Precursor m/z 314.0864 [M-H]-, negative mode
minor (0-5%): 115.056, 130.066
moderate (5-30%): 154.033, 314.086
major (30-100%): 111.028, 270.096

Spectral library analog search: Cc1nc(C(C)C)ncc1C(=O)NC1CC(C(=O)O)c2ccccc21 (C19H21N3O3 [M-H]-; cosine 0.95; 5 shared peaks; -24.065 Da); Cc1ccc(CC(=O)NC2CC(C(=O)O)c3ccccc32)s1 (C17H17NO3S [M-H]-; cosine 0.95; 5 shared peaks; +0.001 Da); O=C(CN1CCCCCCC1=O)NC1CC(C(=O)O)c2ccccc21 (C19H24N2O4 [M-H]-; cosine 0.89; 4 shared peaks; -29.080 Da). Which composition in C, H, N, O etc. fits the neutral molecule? C17H17NO3S. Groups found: carboxylic acid, amide, benzene ring, thiophene. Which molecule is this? 3-[2-(thiophen-2-yl)propanamido]-2,3-dihydro-1H-indene-1-carboxylic acid. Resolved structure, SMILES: CC(C(=O)NC1CC(C(=O)O)c2ccccc21)c1cccs1. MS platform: Bruker timsTOF Pro 2. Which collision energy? 20 eV. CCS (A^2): 173.4.
